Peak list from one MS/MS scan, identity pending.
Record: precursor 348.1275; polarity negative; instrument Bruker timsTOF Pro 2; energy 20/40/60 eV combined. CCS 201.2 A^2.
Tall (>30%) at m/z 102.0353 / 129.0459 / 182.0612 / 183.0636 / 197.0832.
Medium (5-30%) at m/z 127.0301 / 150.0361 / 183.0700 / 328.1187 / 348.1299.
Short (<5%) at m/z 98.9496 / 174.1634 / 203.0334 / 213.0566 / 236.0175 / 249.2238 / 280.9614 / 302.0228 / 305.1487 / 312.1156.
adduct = [M-H]-
formula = C19H16FN5O
smiles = Cc1nnc(-c2cccc(C#N)c2)n1CC(=O)NCc1ccccc1F
